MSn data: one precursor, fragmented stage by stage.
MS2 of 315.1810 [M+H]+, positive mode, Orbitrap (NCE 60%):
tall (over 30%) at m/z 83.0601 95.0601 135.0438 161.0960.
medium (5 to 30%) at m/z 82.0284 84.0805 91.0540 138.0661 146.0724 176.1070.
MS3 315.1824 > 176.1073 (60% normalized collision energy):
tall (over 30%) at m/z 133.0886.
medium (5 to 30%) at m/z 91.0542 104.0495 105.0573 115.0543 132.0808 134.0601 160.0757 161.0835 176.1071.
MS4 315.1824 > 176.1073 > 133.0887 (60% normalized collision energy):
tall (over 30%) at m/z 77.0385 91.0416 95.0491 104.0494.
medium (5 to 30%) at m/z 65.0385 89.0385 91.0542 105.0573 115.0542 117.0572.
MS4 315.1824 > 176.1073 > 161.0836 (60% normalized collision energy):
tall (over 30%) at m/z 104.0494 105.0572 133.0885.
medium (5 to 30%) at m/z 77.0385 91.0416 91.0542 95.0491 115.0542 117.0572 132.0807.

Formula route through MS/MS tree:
C17H23N4O2+ -(C6H9N3O)-> C11H14NO+ -(C2H3O)-> C9H11N+
C17H23N4O2+ -(C6H9N3O)-> C11H14NO+ -(CH3)-> C10H11NO+
Q: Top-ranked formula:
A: C17H22N4O2
Q: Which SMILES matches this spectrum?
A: COc1cccc(C2CCCN2C(=O)NCc2cnn(C)c2)c1
